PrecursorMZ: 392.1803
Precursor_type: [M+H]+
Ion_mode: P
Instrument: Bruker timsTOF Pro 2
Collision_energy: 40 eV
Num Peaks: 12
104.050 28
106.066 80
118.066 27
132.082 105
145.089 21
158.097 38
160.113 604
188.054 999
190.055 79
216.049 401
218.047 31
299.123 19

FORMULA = C23H25N3OS
SMILES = Cc1ccc(-c2ncc(C(=O)NC3CCN(c4ccccc4)CC3)s2)c(C)c1
